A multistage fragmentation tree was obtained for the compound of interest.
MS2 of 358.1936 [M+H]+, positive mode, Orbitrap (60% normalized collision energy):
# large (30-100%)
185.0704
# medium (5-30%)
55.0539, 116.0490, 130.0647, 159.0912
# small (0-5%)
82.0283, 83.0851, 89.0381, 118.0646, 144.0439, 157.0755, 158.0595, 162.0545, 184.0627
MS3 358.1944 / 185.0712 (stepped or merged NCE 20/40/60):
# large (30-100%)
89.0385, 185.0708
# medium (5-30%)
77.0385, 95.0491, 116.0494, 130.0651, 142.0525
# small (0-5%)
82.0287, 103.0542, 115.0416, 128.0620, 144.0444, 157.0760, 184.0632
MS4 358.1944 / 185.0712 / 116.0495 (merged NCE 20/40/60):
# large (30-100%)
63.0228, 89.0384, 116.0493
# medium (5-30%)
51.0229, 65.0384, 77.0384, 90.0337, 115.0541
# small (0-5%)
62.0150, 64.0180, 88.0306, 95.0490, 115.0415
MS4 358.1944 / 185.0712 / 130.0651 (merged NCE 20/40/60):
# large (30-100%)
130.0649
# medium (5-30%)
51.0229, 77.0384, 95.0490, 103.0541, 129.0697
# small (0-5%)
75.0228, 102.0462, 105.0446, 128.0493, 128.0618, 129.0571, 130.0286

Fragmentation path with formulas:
C20H28N3OS+, minus C9H19NS gives C11H9N2O+, minus C2HNO gives C9H8N+
Formula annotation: C20H27N3OS. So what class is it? Pyrazoles. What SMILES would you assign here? Cc1cc(C(=O)NCCCSC2CCCCC2)n(-c2ccccc2)n1. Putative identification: N-[3-(CYCLOHEXYLSULFANYL)PROPYL]-3-METHYL-1-PHENYL-1H-PYRAZOLE-5-CARBOXAMIDE.
